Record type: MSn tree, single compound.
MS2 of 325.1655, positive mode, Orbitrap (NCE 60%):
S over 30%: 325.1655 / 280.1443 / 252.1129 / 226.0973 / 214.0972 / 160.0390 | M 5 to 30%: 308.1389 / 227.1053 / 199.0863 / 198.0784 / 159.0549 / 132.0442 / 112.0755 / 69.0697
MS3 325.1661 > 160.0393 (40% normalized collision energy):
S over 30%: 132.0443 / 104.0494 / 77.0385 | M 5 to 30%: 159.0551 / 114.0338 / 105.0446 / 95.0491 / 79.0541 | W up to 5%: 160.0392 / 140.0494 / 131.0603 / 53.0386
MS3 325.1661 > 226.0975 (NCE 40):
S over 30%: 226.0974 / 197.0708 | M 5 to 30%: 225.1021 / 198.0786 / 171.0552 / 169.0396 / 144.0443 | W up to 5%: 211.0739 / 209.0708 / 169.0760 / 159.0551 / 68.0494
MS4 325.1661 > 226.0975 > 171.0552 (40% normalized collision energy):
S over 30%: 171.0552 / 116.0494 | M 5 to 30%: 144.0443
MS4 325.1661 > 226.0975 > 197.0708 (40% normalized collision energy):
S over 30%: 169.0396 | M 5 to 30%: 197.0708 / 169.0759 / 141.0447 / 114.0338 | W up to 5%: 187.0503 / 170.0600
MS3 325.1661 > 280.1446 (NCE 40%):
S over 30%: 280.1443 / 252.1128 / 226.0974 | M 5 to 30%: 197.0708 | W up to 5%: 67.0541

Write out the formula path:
C18H21N4O2+ -(C5H9NO)-> C13H12N3O+ -(C3H5N)-> C10H7N2O+
C18H21N4O2+ -(C5H9NO)-> C13H12N3O+ -(CH3N)-> C12H9N2O+
C18H21N4O2+ -(CH3NO)-> C17H18N3O+
Q: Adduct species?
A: [M+H]+
Q: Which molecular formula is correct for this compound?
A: C18H20N4O2
Q: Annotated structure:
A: CCc1nc(N2CCC(C(N)=O)CC2)c2oc3ccccc3c2n1
